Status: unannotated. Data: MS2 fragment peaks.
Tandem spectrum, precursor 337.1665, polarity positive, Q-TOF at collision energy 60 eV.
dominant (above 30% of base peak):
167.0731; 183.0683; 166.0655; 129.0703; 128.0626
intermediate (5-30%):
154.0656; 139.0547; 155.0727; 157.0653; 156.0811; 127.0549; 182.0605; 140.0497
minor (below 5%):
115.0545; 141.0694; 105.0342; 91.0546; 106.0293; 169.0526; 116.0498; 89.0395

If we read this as [M+H]+, the neutral should be 337.1665 - 1.0073 = 336.1592 Da.
Filtering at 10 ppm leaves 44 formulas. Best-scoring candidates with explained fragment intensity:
C19H20N4O2 +1.8 ppm, 99%
C9H18F2N10O2 +3.0 ppm, 99%
C12H17FN10O +6.4 ppm, 99%
Result: C19H20N4O2 (+1.8 ppm, RDBE 12). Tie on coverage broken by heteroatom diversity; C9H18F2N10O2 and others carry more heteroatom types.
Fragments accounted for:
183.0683 C10H7N4+, loss of C9H14O2
182.0605 C12H8NO+, loss of C7H13N3O
167.0731 C12H9N+, loss of C7H12N3O2
166.0655 C12H8N+, loss of C7H13N3O2
156.0811 C11H10N+, loss of C8H11N3O2
155.0727 C11H9N+, loss of C8H12N3O2
154.0656 C11H8N+, loss of C8H13N3O2
141.0694 C11H9+, loss of C8H12N4O2
139.0547 C11H7+, loss of C8H14N4O2
Record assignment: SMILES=Cc1noc(C2CCN(C(=O)c3c[nH]cc3Cc3ccccc3)C2)n1; formula=C19H20N4O2
